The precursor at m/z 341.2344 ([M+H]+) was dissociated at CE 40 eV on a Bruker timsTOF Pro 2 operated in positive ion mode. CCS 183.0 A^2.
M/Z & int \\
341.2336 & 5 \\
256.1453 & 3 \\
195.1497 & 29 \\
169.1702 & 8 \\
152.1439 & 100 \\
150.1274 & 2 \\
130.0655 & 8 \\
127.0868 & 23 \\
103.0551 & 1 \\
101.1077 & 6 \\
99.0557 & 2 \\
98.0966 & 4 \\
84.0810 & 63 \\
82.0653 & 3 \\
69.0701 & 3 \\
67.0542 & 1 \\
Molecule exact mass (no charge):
340.2263
Note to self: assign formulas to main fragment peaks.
195.1497 C11H19N2O+; 152.1439 C10H18N+; 130.0655 C9H8N+; 127.0868 C6H11N2O+; 84.0810 C5H10N+
Neutral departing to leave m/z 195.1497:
C9H10N2
Class-specific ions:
84.0810 = tetrahydropyridinium (piperidine type)
Based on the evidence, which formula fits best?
C20H28N4O
Compound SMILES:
CC(NC(=O)NC1CCN(C2CCCC2)CC1)c1cccc(C#N)c1
